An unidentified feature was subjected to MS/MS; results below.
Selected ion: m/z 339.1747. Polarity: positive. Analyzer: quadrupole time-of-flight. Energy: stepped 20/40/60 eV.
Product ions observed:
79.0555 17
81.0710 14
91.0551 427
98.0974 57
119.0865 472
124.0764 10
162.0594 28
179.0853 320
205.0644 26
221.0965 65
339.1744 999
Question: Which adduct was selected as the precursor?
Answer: [M+H]+
Question: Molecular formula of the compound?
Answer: C17H26N2O3S
Question: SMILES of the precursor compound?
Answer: C1CN(C(=O)CC(C)(C)c2ccccc2)CCC1CS(N)(=O)=O
